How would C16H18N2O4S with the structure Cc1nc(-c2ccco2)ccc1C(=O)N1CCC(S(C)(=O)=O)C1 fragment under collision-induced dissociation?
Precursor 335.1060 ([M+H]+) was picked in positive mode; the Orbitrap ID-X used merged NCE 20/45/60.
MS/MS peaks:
335.1056:100.0  186.0549:94.2  158.0598:57.7  159.0677:50.9  215.0816:25.6  255.1129:23.6  130.0648:14.7  188.0706:13.3
